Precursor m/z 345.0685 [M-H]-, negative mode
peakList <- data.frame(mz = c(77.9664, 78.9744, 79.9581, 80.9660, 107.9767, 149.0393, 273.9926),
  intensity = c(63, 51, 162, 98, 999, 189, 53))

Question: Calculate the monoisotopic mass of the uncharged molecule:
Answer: 346.0754
Question: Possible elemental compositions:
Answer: C13H11FN8OS (-0.8 ppm), C11H14N4O9 (-0.9 ppm), C14H19ClN2O4S (+1.1 ppm), C23H10N2O2 (+4.5 ppm), C17H15FN2O3S (-8.6 ppm); 112 CHNOPSFCl formulas within 10 ppm
Question: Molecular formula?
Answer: C14H19ClN2O4S
Question: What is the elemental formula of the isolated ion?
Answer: C14H18ClN2O4S-
Question: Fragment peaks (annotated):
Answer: 149.0393 C4H9N2O2S-, 79.9581 O3S-, 78.9744 HNO2S-, 77.9664 NO2S-
Question: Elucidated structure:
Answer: O=C(O)C(CNS(=O)(=O)N1CCCC1)Cc1ccc(Cl)cc1
Question: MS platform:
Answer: Bruker timsTOF Pro 2
Question: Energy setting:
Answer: 40 eV
Question: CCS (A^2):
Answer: 178.4
